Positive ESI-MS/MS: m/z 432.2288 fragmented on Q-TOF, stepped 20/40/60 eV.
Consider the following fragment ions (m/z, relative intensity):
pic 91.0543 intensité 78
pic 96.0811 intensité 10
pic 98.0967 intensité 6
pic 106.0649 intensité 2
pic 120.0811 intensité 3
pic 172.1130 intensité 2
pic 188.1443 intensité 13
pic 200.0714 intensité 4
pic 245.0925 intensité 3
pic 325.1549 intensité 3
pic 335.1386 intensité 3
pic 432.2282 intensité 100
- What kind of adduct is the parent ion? [M+H]+
- Assign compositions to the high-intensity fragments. 335.1386 C20H19N2O3+; 325.1549 C19H21N2O3+; 200.0714 C12H10NO2+; 188.1443 C13H18N+; 120.0811 C8H10N+; 98.0967 C6H12N+; 96.0811 C6H10N+; 91.0543 C7H7+
- Which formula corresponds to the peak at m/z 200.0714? C12H10NO2+
- Formula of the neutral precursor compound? C26H29N3O3
- From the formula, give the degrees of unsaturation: 14
- What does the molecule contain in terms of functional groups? amide, tertiary amine, benzene ring, pyridine, piperidine
- Predicted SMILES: CC1CC(NC(=O)COc2ccc(Oc3ccccn3)cc2)CCN1Cc1ccccc1
